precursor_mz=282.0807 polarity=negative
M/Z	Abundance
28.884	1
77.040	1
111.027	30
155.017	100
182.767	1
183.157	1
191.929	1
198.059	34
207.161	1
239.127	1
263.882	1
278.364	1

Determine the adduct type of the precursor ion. [M-H]-. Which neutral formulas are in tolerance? C13H17NO4S (+0.5 ppm), C12H15FN3O2P (-2.2 ppm), C7H18N5O3PS (+4.2 ppm), C8H12F3N5O3 (-4.4 ppm), C10H16ClF2N3O2 (-6.8 ppm); 28 CHNOPSFCl formulas within 10 ppm. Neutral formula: C13H17NO4S. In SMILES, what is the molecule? Cc1cc(C(=O)N2CCOC(CC(=O)O)C2)c(C)s1. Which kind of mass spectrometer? Bruker timsTOF Pro 2. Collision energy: stepped 20/40/60 eV. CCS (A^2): 246.9.
